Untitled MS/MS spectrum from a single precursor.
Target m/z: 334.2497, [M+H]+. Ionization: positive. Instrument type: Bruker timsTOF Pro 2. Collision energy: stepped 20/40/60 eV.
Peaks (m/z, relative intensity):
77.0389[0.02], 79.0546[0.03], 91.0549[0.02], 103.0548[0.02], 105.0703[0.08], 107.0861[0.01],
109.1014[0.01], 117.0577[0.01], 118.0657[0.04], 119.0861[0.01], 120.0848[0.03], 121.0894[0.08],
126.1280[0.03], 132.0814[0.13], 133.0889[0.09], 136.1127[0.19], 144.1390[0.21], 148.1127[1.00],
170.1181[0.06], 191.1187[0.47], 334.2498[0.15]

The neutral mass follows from [M+H]+ as 334.2497 - 1.0073 = 333.2424 Da.
Formula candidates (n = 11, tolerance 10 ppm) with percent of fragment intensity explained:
C19H31N3O2 +2.4 ppm, 99%
C12H28FN9O +7.0 ppm, 26%
C24H31N -9.7 ppm, 70%
Peak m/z 191.1187 is consistent with C11H15N2O+, a subformula of C19H31N3O2 but not of C24H31N.
Chosen: C19H31N3O2. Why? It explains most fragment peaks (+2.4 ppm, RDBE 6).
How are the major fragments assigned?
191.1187 C11H15N2O+, loss of C8H17NO
148.1127 C10H14N+, loss of C9H18N2O2
144.1390 C8H18NO+, loss of C11H14N2O
136.1127 C9H14N+, loss of C10H18N2O2
132.0814 C9H10N+, loss of C10H22N2O2
Cleavage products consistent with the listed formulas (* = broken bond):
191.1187 *C(=O)NCc1ccc(C)cc1N(C)C
148.1127 *Cc1ccc(C)cc1N(C)C
144.1390 *N1CCC(CC)(CO)CC1
136.1127 *c1ccc(C)cc1N(C)C
Record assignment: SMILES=CCC1(CO)CCN(C(=O)NCc2ccc(C)cc2N(C)C)CC1; formula=C19H31N3O2
